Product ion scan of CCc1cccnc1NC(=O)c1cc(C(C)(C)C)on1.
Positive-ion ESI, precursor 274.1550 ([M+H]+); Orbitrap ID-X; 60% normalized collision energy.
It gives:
149.071  56 = C8H9N2O+; 106.065  100 = C7H8N+; 96.044  11; 79.054  10; 57.070  15 = C4H9+
